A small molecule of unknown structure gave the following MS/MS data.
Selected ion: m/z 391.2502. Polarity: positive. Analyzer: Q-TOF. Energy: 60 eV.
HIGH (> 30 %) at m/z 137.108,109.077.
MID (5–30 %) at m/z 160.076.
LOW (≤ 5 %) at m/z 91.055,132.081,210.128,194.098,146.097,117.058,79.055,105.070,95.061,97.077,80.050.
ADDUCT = [M+H]+
FORMULA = C24H30N4O
SMILES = c1(C)ccc(C)c(NC(=O)C(NCCCn2nc(C)cc2C)c2ccccc2)c1
NAME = 2-{[3-(3,5-dimethyl-1H-pyrazol-1-yl)propyl]amino}-N-(2,5-dimethylphenyl)-2-phenylacetamide
